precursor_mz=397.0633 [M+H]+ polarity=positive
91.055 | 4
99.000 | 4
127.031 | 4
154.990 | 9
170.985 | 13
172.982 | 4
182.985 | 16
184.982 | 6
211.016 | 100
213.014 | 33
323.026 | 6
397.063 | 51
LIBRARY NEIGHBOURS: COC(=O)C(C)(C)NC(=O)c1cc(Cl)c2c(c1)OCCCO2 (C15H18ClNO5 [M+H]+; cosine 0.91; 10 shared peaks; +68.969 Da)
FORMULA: C17H17ClN2O5S
SMILES: CCOC(=O)Cc1csc(NC(=O)c2cc(Cl)c3c(c2)OCCCO3)n1
NAME: ethyl 2-[2-(9-chloro-3,4-dihydro-2H-1,5-benzodioxepine-7-amido)-1,3-thiazol-4-yl]acetate
INSTRUMENT: Bruker timsTOF Pro 2
COLLISION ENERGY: stepped 20/40/60 eV
CCS: 198.5
